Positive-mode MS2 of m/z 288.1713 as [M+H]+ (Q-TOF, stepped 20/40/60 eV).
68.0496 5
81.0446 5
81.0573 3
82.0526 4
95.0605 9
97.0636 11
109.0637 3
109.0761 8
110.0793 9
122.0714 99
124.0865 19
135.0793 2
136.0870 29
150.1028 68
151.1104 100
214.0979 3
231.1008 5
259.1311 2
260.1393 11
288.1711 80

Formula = C16H21N3O2
Fragments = 260.1393 C14H18N3O2+; 150.1028 C8H12N3+; 136.0870 C7H10N3+; 124.0865 C6H10N3+; 122.0714 C6H8N3+
Groups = benzene ring
Smiles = O(Cc1nnc(C2CCC2)n1C)c1ccccc1OCC
